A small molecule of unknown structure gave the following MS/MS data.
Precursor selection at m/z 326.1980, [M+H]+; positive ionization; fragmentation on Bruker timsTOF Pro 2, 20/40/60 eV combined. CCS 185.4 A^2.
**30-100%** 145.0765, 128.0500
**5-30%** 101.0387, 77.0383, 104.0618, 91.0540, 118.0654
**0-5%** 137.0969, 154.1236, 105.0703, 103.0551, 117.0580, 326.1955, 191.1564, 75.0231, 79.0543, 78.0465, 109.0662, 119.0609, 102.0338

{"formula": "C18H23N5O", "smiles": "CC(NC1C2CCOC2C12CCC2)c1ccc(-n2cnnn2)cc1", "name": "N-{1-[4-(1H-1,2,3,4-tetrazol-1-yl)phenyl]ethyl}-4-oxaspiro[bicyclo[3.2.0]heptane-6,1'-cyclobutan]-7-amine"}
